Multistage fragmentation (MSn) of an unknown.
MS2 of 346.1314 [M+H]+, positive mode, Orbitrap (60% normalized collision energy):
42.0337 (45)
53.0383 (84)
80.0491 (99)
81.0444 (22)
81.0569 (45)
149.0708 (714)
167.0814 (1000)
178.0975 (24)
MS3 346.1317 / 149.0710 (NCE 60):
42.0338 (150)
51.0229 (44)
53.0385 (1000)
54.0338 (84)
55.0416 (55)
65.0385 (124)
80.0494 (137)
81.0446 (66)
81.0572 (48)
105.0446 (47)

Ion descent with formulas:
C18H21ClN3O2+, minus C10H12ClNO gives C8H9N2O+
Question: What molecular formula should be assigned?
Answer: C18H20ClN3O2
Question: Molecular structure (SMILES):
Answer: Cn1nc(C(=O)N2CCC(Oc3ccccc3Cl)C2)cc1C1CC1
Question: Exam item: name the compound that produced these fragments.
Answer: 3-[3-(2-chlorophenoxy)pyrrolidine-1-carbonyl]-5-cyclopropyl-1-methyl-1H-pyrazole
